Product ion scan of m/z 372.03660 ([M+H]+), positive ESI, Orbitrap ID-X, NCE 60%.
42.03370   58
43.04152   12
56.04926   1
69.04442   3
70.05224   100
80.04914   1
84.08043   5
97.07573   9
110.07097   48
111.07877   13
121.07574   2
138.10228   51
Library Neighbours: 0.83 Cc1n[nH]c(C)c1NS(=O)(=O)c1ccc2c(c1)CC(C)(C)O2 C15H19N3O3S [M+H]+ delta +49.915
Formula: C14H18BrN3O2S
Fragments: 138.10228 C7H12N3+, 111.07877 C5H9N3+, 110.07097 C5H8N3+, 97.07573 C5H9N2+
Smiles: Cc1nn(C(C)C)c(C)c1NS(=O)(=O)c1ccc(Br)cc1
